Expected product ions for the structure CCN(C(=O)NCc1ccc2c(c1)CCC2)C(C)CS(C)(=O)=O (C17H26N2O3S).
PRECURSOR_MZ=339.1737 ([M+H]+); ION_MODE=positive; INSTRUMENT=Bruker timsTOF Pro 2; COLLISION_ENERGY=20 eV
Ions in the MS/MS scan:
medium [5 to 30%]: 131.0857 [C10H11+], 168.0865
strong [over 30%]: 166.0900 [C6H16NO2S+]
